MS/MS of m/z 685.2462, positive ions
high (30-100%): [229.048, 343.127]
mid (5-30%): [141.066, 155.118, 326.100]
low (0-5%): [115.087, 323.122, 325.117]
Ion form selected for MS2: [2M+H]+. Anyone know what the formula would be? C16H17F3N2O3. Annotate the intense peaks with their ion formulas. 343.127 C16H18F3N2O3+, 326.100 C16H15F3NO3+, 141.066 C6H9N2O2+. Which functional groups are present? amide; lactam; benzene ring; trifluoromethyl. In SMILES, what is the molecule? C=CCOc1ccc(C(F)(F)F)cc1C(=O)NC1CCC(=O)NC1. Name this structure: N-(6-oxopiperidin-3-yl)-2-(prop-2-en-1-yloxy)-5-(trifluoromethyl)benzamide. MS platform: Bruker timsTOF Pro 2. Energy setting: 40 eV. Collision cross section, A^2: 235.8.
